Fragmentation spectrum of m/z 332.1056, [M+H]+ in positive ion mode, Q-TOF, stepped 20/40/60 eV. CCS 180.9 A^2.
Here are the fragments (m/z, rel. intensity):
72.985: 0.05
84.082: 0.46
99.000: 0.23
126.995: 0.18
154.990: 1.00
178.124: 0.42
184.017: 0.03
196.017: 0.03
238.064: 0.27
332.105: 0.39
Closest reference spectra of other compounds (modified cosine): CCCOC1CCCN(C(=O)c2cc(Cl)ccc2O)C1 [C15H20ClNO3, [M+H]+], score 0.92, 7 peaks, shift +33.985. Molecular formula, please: C18H18ClNO3. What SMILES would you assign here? Clc1ccc(O)c(C(=O)N2CCC(Oc3ccccc3)CC2)c1.
